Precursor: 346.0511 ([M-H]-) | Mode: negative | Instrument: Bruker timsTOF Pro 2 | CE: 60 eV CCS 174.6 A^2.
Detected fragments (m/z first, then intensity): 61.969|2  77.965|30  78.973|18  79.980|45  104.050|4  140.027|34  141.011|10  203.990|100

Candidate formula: C14H18ClNO5S. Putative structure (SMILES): Cc1ccc(Cl)cc1S(=O)(=O)NCC1(C(=O)O)CCOCC1.
